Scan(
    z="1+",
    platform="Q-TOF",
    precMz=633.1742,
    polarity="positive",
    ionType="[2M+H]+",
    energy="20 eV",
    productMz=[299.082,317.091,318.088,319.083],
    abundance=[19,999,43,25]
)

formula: C14H13ClN6O
fragments: 317.091 C14H14ClN6O+
